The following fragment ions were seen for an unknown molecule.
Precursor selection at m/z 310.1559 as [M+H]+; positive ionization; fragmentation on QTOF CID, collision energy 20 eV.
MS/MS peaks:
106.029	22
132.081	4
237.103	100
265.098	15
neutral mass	309.1477
precursor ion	C18H20N3O2+
fragments	265.098 C16H13N2O2+, 237.103 C15H13N2O+, 106.029 C6H4NO+
neutral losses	C2H7N (dimethylamine or ethylamine) to 265.098
formula	C18H19N3O2
rdbe	11
groups	amide; benzene ring; pyridine
name	(3R)-N-ethyl-2-(pyridine-3-carbonyl)-1,2,3,4-tetrahydroisoquinoline-3-carboxamide
smiles	CCNC(=O)C1Cc2ccccc2CN1C(=O)c1cccnc1
